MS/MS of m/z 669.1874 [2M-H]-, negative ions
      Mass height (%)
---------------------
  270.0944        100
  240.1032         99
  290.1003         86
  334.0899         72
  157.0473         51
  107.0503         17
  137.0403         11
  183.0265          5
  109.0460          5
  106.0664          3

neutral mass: 335.0969
formula: C17H15F2NO4
fragments: 334.0899 C17H14F2NO4-, 290.1003 C16H14F2NO2-, 240.1032 C15H14NO2-, 183.0265 C9H5F2O2-, 157.0473 C8H7F2O-, 137.0403 C8H6FO-, 109.0460 C7H6F-, 107.0503 C7H7O-
groups: carboxylic acid, amide, benzene ring
smiles: O=C(O)Cc1cccc(NC(=O)Cc2cccc(OC(F)F)c2)c1
instrument: Bruker timsTOF Pro 2
collision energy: 20/40/60 eV combined
ccs: 238.3
